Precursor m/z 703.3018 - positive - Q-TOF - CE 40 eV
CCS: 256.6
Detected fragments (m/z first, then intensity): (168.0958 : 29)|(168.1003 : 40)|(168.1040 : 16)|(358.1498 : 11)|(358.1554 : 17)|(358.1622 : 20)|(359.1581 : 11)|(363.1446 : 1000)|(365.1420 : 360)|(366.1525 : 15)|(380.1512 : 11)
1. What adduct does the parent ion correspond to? [2M+Na]+
2. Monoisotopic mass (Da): 340.1554
3. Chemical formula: C17H25ClN2O3
4. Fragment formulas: 363.1446 C17H25ClN2NaO3+, 168.1003 C7H15NNaO2+
5. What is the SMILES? CCC(NC(=O)N1CCOCC1CC(C)O)c1cccc(Cl)c1
6. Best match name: N-[1-(3-chlorophenyl)propyl]-3-(2-hydroxypropyl)morpholine-4-carboxamide
